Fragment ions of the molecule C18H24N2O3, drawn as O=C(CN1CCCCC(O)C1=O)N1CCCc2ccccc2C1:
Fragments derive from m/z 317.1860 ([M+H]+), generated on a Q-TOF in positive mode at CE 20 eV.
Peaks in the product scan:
Abundant [>30%] | 170.0819
Less abundant [5-30%] | 114.0920, 142.0868, 148.1126
